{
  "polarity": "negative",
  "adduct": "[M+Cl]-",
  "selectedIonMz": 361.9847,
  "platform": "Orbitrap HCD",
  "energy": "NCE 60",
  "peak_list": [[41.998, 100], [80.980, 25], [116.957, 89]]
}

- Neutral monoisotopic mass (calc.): 327.0154
- Elemental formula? C14H14ClNO2S2
- Write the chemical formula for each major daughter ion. 116.957 C4H2ClS-, 80.980 C4HS-, 41.998 CNO-
- Which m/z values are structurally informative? 41.998 = cyanate
- Groups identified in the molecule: amide, alcohol, thiophene, aryl chloride
- Top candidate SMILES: O=C(NCC1(O)CCCc2sccc21)c1ccc(Cl)s1
